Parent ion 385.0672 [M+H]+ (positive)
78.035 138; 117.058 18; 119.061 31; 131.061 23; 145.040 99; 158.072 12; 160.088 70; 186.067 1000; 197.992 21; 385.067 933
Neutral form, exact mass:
384.0586
What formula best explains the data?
C18H17BrN4O
What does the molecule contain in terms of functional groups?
amide, benzene ring, pyridine, pyrazole, aryl bromide
Structure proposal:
Cc1cc(Br)cc(C)c1NC(=O)c1cnn(-c2ccccn2)c1C
Annotated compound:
N-(4-bromo-2,6-dimethylphenyl)-5-methyl-1-(pyridin-2-yl)-1H-pyrazole-4-carboxamide
Instrument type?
Bruker timsTOF Pro 2
CE:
stepped 20/40/60 eV
CCS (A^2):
186.6
